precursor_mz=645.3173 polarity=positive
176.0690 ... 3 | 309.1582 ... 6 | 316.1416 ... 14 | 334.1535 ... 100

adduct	[2M+Na]+
formula	C18H21N3O2
precursor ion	C36H42N6NaO4+
groups	amide; lactam; benzene ring; pyridine
smiles	CCC(C(=O)Nc1cc(C)cc2cccnc12)N1CCCC1=O
instrument	Bruker timsTOF Pro 2
collision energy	60 eV
ccs	248.0
